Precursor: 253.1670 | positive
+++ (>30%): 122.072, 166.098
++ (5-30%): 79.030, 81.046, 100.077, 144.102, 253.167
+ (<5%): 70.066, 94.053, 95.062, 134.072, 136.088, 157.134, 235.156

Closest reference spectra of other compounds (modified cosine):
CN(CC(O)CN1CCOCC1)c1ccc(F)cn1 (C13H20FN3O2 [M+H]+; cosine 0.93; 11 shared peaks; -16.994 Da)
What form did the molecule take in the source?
[M+H]+
Candidate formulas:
C9H21FN4O3 (-0.2 ppm), C11H25ClN2O2 (-2.9 ppm), C12H20N4O2 (+4.4 ppm), C7H21ClN8 (+7.7 ppm); 7 CHNOPSFCl formulas within 10 ppm
What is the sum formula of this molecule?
C12H20N4O2
Are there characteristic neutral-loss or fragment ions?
100.077 = methylene-morpholinium
IHD?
5
Present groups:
alcohol, tertiary amine, morpholine
In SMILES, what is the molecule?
c1cnc(N(C)CC(O)CN2CCOCC2)cn1
Instrument:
Bruker timsTOF Pro 2
Collision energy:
20/40/60 eV combined
